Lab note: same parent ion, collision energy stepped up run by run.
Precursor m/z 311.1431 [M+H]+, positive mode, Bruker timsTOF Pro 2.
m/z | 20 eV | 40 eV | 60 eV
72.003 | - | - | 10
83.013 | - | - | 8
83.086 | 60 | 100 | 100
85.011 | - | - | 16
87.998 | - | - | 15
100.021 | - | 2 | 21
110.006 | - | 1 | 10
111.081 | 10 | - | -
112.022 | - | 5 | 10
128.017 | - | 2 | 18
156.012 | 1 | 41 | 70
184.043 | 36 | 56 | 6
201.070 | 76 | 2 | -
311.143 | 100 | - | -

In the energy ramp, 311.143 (C15H23N2O3S+) starts as the base peak and 83.086 (C6H11+) ends as it.
Question: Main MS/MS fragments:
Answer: 201.070 C8H13N2O2S+; 184.043 C8H10NO2S+; 156.012 C6H6NO2S+; 128.017 C5H6NOS+; 112.022 C5H6NS+; 110.006 C5H4NS+; 100.021 C4H6NS+; 83.086 C6H11+
Question: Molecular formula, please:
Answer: C15H22N2O3S
Question: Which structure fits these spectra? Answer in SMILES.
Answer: CCOC(=O)c1sc(CNC(=O)C2CCCCC2)nc1C
Question: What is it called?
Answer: ethyl 2-[(cyclohexylformamido)methyl]-4-methyl-1,3-thiazole-5-carboxylate
